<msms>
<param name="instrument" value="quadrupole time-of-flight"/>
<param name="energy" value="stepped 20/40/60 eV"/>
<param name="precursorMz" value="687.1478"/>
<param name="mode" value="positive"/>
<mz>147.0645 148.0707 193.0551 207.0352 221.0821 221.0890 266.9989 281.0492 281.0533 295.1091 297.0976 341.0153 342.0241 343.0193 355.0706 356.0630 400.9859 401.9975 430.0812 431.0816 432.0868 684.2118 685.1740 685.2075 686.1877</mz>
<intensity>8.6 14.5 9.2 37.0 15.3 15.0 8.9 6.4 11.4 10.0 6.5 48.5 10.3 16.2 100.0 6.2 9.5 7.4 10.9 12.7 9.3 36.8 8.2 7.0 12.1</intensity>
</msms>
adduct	[2M+Na]+
formula	C14H15F3N2O2S
smiles	CN(C1(C#N)CCC1)S(=O)(=O)Cc1ccccc1C(F)(F)F
